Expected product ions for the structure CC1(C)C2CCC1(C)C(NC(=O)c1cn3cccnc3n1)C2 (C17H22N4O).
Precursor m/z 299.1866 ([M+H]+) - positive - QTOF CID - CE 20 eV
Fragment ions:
81.070 19
137.133 22
146.036 6
163.062 100
299.187 54
CCS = 179.2
